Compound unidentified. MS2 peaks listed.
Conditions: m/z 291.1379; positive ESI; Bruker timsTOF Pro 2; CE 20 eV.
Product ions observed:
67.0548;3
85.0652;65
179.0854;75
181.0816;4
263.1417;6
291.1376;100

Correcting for [M+H]+, the parent compound comes out at 291.1379 - 1.0073 = 290.1306 Da.
Of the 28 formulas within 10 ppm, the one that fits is C12H22N2O4S (+2.1 ppm, RDBE 3).
Fragments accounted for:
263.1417 C11H23N2O3S+, loss of carbon monoxide (CO)
179.0854 C6H15N2O2S+, loss of C6H8O2
85.0652 C5H9O+, loss of C7H14N2O3S
Annotation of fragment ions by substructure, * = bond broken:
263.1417 *CCCC(*)C(=O)N1CCN(S(C)(=O)=O)C(C)C1
179.0854 *N1CCN(S(C)(=O)=O)C(C)C1
85.0652 *C1CCCCO1
Pretty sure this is CC1CN(C(=O)C2CCCCO2)CCN1S(C)(=O)=O - formula checks out as C12H22N2O4S.
Closely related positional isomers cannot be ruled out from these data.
